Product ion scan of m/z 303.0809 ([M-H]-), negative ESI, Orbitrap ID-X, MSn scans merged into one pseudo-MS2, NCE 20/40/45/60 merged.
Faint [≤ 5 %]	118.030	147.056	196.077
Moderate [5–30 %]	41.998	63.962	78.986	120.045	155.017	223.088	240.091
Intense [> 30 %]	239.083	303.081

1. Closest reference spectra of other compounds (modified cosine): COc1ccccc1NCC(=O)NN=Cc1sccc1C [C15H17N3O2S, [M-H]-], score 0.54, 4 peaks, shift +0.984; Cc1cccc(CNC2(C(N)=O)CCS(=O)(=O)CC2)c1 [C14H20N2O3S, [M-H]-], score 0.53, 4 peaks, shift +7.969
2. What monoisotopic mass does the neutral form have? 304.0882
3. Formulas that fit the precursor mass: C15H16N2O3S (0.0 ppm), C13H18F2N2S2 (+0.8 ppm), C11H19ClF2O5 (-2.4 ppm), C10H19F3N2OS2 (-3.0 ppm), C10H11F3N6O2 (-4.5 ppm); 29 CHNOPSFCl formulas within 5 ppm
4. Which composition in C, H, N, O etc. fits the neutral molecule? C15H16N2O3S
5. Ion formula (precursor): C15H15N2O3S-
6. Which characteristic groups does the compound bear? amide, sulfone, aniline nitrogen, benzene ring
7. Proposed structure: CS(=O)(=O)c1ccc(NCc2ccc(C(N)=O)cc2)cc1
